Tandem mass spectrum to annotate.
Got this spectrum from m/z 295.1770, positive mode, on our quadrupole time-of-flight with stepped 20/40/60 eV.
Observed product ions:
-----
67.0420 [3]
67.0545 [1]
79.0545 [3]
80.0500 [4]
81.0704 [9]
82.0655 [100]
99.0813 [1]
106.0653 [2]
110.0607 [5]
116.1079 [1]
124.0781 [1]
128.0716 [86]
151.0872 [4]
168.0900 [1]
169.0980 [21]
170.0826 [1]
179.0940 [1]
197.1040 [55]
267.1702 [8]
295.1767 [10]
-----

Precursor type [M+H]+; M(neutral) = 295.1770 - 1.0073 = 294.1697 Da.
Only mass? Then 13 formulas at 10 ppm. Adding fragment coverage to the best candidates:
C14H22N4O3 +1.8 ppm, 100%
C11H23FN4O4 -2.1 ppm, 78%
C12H27N2O4P -3.8 ppm, 87%
C8H23N8O2P +5.3 ppm, 80%
Preferred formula C14H22N4O3 -- +1.8 ppm, RDBE 6, strongest fragment support.
Interpreting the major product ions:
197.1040 C8H13N4O2+, loss of C6H10O
128.0716 C6H10NO2+, loss of C8H13N3O
110.0607 C6H8NO+, loss of C8H15N3O2
82.0655 C5H8N+, loss of C9H15N3O3
81.0704 C6H9+, loss of C8H14N4O3
80.0500 C5H6N+, loss of C9H17N3O3
67.0420 C4H5N+, loss of C10H18N3O3
Which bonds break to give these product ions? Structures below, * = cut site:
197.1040 *NC1CC(C(=O)O)CC1n1ccnn1
128.0716 *NC1CC(C(=O)O)CC1*
These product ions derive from CC(C)CCC(=O)NC1CC(C(=O)O)CC1n1ccnn1, molecular formula C14H22N4O3.
